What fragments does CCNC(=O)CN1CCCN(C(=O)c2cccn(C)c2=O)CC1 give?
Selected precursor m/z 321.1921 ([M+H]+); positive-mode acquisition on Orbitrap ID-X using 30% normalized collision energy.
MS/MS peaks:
58.0651 6 C3H8N+
70.0652 2 C4H8N+
96.0809 4 C6H10N+
113.1074 29 C6H13N2+
136.0395 38 C7H6NO2+
143.1180 14 C7H15N2O+
154.0500 66
165.0661 12 C8H9N2O2+
179.0819 47 C9H11N2O2+
193.0975 73 C10H13N2O2+
205.0975 31 C11H13N2O2+
248.1398 100 C13H18N3O2+
321.1927 33 C16H25N4O3+
